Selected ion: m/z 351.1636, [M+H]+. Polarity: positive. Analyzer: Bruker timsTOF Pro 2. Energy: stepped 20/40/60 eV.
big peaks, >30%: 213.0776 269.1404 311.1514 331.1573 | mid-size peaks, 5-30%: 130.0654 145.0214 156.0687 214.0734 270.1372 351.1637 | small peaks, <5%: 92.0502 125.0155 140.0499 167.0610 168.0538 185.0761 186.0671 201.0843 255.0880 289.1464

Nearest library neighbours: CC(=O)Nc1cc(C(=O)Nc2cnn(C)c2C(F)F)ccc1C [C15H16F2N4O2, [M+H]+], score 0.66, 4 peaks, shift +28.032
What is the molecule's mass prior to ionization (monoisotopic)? 350.1554
Candidate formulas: C9H22ClF3N8O (+1.7 ppm), C15H25F2N2O3P (-2.2 ppm), C17H20F2N4O2 (+2.5 ppm), C14H24F2N4O2S (-7.1 ppm); 57 CHNOPSFCl formulas within 10 ppm
What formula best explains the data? C17H20F2N4O2
What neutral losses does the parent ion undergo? FH (hydrogen fluoride) to 331.1573
Structure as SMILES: CC(=O)Nc1cccc(NC(=O)c2nn(CC(C)C)cc2C(F)F)c1
